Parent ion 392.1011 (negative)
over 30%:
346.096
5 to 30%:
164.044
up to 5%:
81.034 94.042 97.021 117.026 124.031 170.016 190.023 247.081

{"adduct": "[M+HCOO]-", "formula": "C13H16F3N5OS", "precursor_ion": "C14H17F3N5O3S-", "neutral_losses": "CH2O2 (formic acid from the adduct) to 346.096", "smiles": "Cc1cnc(C(C)(C)NC(=O)Nc2cnn(CC(F)(F)F)c2)s1", "instrument": "Bruker timsTOF Pro 2", "collision_energy": "20/40/60 eV combined", "ccs": "191.7"}
